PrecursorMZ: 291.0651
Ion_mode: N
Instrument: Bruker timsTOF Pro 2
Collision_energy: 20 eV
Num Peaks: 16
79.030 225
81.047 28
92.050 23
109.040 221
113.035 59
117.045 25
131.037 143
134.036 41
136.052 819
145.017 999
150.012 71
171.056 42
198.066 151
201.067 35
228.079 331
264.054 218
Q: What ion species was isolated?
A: [M-H]-
Q: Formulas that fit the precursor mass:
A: C13H13ClN4O2 (-1.1 ppm), C11H9FN6O3 (+1.2 ppm), C8H10F2N6O4 (-2.7 ppm), C19H10F2O (+8.2 ppm); 56 CHNOPSFCl formulas within 10 ppm
Q: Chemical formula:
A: C13H13ClN4O2
Q: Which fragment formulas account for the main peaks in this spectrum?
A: 264.054 C12H11ClN3O2-; 228.079 C12H10N3O2-; 198.066 C11H8N3O-; 171.056 C10H7N2O-; 131.037 C6H3N4-
Q: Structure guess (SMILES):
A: CNC(=O)CNc1cnn(-c2ccccc2)c(=O)c1Cl
Q: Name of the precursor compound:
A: 2-[(5-chloro-6-oxo-1-phenyl-1,6-dihydropyridazin-4-yl)amino]-N-methylacetamide
